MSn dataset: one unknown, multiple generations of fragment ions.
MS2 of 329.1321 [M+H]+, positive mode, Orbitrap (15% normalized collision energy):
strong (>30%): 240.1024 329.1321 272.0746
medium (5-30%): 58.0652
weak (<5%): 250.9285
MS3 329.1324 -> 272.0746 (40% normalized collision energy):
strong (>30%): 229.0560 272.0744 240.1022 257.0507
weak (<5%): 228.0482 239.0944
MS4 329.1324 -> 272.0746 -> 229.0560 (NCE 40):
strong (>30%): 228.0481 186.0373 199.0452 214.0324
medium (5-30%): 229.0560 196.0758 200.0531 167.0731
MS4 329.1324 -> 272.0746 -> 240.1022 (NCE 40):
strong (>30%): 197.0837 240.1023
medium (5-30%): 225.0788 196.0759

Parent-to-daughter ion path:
C18H21N2O2S+ -(C3H7N)-> C15H14NO2S+ -(C2H3O)-> C13H11NOS+
C18H21N2O2S+ -(C3H7N)-> C15H14NO2S+ -(S)-> C15H14NO2+
formula	C18H20N2O2S
class	Organoheterocyclic compounds > Quinolines and derivatives > Benzoquinolines
smiles	COc1ccc2nc3ccc(OC)cc3c(SCCCN)c2c1
